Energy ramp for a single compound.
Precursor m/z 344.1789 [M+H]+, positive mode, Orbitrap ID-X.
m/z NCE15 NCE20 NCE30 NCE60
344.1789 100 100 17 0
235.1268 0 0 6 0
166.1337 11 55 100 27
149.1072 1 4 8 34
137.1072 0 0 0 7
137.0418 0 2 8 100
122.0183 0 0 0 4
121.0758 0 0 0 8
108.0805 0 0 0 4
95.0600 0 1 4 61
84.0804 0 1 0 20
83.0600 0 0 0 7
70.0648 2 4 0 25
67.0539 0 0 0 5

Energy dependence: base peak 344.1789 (C19H26N3OS+) at low CE -> 137.0418 (C8H9S+) at high CE.
- Neutral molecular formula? C19H25N3OS
- Structure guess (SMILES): CSc1ccc(CCC(=O)N2CCCC(c3cnn(C)c3)C2)cc1
